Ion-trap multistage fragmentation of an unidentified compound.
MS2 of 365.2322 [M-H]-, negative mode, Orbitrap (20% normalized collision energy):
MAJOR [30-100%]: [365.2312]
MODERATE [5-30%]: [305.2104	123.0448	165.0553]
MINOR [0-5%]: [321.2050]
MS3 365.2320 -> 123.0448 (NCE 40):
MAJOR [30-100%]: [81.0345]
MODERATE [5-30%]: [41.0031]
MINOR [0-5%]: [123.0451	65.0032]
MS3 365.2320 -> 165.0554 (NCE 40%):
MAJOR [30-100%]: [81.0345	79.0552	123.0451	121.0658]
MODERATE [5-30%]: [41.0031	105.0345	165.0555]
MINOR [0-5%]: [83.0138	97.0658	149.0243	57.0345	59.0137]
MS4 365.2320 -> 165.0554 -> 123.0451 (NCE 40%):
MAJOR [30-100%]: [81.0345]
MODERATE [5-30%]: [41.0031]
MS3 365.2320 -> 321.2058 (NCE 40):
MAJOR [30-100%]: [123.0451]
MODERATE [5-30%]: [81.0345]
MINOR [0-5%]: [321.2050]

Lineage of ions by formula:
C21H33O5- -(C14H26O3)-> C7H7O2-
C21H33O5- -(C12H24O2)-> C9H9O3- -(C2H2O)-> C7H7O2-
C21H33O5- -(C2H4O)-> C19H29O4-
Formula: C21H34O5
Smiles: CC(=O)OC(CCCCCCCCCC(C)O)Cc1cc(O)cc(O)c1
